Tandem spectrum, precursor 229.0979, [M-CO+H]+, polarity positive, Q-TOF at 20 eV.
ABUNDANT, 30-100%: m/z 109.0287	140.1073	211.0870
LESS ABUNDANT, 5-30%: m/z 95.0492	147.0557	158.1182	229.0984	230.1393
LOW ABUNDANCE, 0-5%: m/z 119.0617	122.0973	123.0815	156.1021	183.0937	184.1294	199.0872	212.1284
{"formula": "C14H12N2O3", "smiles": "Cc1ccoc1C(=O)N1CC(=O)Nc2ccccc21"}
